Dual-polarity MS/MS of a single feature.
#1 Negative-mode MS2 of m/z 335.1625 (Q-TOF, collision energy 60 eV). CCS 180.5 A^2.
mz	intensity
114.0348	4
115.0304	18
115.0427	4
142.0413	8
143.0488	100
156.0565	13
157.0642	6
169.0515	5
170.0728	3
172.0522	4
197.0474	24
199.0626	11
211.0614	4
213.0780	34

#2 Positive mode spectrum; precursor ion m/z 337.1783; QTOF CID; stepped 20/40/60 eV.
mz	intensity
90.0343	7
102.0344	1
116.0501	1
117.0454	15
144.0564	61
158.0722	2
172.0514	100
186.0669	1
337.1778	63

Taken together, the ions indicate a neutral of 336.1698 from 335.1625 as [M-H]-; 336.1710 from 337.1783 as [M+H]+.
Which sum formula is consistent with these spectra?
C18H20N6O
What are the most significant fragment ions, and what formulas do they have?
from the [M+H]+ precursor, 172.0514 C9H6N3O+; 144.0564 C8H6N3+; 117.0454 C7H5N2+; 90.0343 C6H4N+
Structure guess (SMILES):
c1(-c2ncn[nH]2)cccc(C(=O)N2CCCC(c3ccnn3C)C2)c1
